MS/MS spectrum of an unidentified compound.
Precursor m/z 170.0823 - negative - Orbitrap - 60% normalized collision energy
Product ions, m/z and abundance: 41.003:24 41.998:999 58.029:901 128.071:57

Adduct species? [M-H]-. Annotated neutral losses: C2H2O (ketene) to 128.071. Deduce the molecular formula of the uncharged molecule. C8H13NO3. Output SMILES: CC(=O)N1CCC(C)(C(=O)O)C1. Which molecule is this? 1-acetyl-3-methylpyrrolidine-3-carboxylic acid.
